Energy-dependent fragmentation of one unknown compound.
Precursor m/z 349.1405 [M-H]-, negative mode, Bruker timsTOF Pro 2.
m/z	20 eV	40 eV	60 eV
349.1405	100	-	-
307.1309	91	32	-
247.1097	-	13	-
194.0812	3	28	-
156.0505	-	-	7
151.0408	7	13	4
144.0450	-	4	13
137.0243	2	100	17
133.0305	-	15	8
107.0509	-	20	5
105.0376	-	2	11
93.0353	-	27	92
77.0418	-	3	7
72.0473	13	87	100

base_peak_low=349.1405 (C17H21N2O6-); base_peak_high=72.0473 (C3H6NO-)
1. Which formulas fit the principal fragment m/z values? 307.1309 C15H19N2O5-; 247.1097 C13H15N2O3-; 151.0408 C8H7O3-; 144.0450 C9H6NO-; 137.0243 C7H5O3-; 133.0305 C8H5O2-; 107.0509 C7H7O-; 93.0353 C6H5O-
2. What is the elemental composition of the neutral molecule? C17H22N2O6
3. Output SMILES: COc1ccccc1C(=O)N1CCOC(CN(CC(=O)O)C(C)=O)C1
